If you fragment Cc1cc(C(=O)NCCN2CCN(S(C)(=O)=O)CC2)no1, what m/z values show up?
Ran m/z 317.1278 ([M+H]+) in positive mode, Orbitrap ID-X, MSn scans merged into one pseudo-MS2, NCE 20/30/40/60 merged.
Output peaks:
43.0178 11 [C2H3O+]
45.0334 14
70.0285 4 [C3H4NO+]
109.0394 25 [C5H5N2O+]
110.0235 11 [C5H4NO2+]
128.0340 26
153.0656 100 [C7H9N2O2+]
317.1274 68 [C12H21N4O4S+]
